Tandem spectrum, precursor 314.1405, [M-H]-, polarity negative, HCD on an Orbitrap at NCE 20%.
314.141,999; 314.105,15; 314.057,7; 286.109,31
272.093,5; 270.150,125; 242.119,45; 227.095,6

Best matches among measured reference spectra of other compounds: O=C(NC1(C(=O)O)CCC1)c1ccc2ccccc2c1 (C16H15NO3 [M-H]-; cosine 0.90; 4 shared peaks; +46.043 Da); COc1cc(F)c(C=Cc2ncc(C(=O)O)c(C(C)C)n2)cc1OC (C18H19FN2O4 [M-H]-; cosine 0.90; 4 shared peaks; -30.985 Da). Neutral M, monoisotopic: 315.1471. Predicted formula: C18H21NO4. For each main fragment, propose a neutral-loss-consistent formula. 286.109 C16H16NO4-; 270.150 C17H20NO2-; 242.119 C15H16NO2-. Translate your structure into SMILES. CCCn1c(C)c(C(=O)OCC)c(O)c(-c2ccccc2)c1=O. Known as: ethyl 4-hydroxy-2-methyl-6-oxo-5-phenyl-1-propyl-1,6-dihydro-3-pyridinecarboxylate.
